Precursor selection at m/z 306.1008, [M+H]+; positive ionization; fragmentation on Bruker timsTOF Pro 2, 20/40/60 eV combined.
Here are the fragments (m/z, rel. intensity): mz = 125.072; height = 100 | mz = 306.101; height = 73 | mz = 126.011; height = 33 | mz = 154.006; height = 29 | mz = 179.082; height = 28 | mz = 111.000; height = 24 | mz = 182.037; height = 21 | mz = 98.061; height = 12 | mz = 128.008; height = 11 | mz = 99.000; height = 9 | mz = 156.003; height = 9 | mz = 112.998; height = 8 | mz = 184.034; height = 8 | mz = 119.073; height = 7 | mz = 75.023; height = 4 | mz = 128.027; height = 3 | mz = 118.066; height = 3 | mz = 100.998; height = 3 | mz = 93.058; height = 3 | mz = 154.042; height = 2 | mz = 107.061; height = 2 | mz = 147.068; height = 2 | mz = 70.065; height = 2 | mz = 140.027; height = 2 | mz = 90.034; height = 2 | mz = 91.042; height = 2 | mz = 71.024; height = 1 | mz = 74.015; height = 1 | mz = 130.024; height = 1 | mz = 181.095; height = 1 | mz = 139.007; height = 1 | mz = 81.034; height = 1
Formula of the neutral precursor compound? C15H16ClN3O2
Structure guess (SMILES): Cc1ncn(CCC(=O)Nc2cccc(Cl)c2)c(=O)c1C
So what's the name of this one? N-(3-chlorophenyl)-3-(4,5-dimethyl-6-oxo-1,6-dihydropyrimidin-1-yl)propanamide
